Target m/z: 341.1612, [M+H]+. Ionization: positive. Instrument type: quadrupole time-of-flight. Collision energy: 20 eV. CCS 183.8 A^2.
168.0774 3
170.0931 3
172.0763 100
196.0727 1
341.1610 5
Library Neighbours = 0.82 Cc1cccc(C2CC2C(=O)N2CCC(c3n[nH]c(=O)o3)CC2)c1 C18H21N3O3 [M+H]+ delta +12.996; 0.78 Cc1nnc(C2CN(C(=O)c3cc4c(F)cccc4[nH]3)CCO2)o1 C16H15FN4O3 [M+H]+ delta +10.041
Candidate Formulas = C15H29FO3S2 (-0.9 ppm), C18H20N4O3 (+1.1 ppm), C14H25FO8 (+1.7 ppm), C15H24N4O3S (-8.8 ppm); 51 CHNOPSFCl formulas within 10 ppm
Formula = C18H20N4O3
Smiles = Cc1nnc(C2CN(C(=O)c3cc4c(C)c(C)ccc4[nH]3)CCO2)o1
